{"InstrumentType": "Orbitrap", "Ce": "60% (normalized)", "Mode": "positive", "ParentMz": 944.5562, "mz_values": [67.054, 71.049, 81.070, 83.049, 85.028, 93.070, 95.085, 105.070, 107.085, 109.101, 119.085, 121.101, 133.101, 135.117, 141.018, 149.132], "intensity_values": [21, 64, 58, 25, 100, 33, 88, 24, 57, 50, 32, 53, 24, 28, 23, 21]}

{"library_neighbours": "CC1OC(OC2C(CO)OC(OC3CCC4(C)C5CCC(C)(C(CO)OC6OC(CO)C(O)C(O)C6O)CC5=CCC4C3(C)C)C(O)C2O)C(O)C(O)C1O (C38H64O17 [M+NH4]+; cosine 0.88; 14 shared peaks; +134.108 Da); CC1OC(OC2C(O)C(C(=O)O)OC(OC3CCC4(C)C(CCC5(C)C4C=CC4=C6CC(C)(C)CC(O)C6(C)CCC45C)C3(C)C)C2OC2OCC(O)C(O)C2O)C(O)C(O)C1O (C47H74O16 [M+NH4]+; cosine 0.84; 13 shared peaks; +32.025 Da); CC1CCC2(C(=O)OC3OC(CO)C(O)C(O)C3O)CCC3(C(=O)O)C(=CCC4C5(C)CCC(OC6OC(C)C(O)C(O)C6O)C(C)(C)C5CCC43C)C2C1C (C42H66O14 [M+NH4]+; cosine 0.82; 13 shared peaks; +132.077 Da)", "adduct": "[M+NH4]+", "formula": "C48H78O17", "np_class": "Terpenoids / Triterpenoids / Oleanane triterpenoids", "smiles": "CC1OC(OC2C(OC3C(OC4CCC5(C)C(CCC6(C)C5CC=C5C7CC(C)(C)CC(O)C7(C)CCC56C)C4(C)C)OC(C(=O)O)C(O)C3O)OC(CO)C(O)C2O)C(O)C(O)C1O", "reported_from": "Pueraria montana, Abrus precatorius"}
